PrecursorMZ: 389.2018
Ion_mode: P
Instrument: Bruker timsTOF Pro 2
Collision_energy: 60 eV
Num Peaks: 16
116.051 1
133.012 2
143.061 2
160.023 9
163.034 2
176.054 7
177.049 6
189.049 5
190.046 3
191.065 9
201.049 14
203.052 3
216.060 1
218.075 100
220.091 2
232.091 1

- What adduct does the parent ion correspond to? [M+H]+
- What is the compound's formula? C20H28N4O2S
- SMILES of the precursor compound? Nc1nc(CN2CCOC3(CCOCC3)CC2)nc2sc3c(c12)CCCC3
